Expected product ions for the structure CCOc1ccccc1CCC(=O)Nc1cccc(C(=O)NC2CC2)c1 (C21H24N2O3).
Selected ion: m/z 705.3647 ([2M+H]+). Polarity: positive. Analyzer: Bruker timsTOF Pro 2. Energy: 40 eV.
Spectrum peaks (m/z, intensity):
strong (>30%): 177.1030 [C10H13N2O+] 296.1286 [C18H18NO3+] 353.1849 [C21H25N2O3+]
medium (5-30%): 120.0450 [C7H6NO+] 148.0762 [C9H10NO+] 149.0589 [C9H9O2+]
weak (<5%): 205.1341 [C12H17N2O+]
CCS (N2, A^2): 263.1
